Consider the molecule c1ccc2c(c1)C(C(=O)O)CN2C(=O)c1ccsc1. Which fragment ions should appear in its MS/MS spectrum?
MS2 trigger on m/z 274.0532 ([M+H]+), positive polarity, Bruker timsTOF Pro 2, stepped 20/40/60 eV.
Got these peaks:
110.991 / 1.000 C5H3OS+
118.066 / 0.094 C8H8N+
82.996 / 0.078 C4H3S+
274.055 / 0.030 C14H12NO3S+
